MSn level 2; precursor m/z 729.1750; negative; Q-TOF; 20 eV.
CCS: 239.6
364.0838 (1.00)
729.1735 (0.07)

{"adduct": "[2M-H]-", "formula": "C15H18F3NO4S"}
